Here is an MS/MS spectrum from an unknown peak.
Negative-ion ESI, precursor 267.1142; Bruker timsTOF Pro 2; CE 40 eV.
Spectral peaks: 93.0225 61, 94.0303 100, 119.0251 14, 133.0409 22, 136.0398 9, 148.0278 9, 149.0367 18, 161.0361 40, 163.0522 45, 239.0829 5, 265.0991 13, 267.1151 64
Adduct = [M-H]-
Neutral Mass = 268.1212
Precursor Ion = C16H15N2O2-
Fragments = 163.0522 C8H7N2O2-, 161.0361 C8H5N2O2-, 133.0409 C7H5N2O-, 94.0303 C5H4NO-, 93.0225 C5H3NO-
Formula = C16H16N2O2
Rdbe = 10
Groups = amide, phenol, benzene ring, pyridine, pyrrolidine
Smiles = O=C(c1cncc(O)c1)N1CCC(c2ccccc2)C1
Name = 5-(3-phenylpyrrolidine-1-carbonyl)pyridin-3-ol
